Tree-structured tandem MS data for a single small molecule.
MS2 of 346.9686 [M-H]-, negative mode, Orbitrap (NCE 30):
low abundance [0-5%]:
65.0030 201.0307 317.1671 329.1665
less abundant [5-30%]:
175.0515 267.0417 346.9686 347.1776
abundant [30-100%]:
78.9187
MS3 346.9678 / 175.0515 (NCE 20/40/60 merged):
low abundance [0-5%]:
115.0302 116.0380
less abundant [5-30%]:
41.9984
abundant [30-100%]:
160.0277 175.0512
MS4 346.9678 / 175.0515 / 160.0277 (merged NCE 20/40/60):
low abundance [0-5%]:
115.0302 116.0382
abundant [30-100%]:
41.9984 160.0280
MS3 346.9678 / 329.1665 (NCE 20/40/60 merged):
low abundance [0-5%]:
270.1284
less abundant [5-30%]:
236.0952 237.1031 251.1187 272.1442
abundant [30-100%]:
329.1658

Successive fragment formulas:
C14H8BrN2O4-, minus C5HBrO2 gives C9H7N2O2-, minus CH3 gives C8H4N2O2-
What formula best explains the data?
C14H9BrN2O4
Best-matching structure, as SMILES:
CN1C(=O)c2ccc(NC(=O)c3ccc(Br)o3)cc2C1=O
